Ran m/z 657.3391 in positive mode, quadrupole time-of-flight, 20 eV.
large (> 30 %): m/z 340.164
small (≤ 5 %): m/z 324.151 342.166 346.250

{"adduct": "[2M+Na]+", "formula": "C17H23N3O3"}
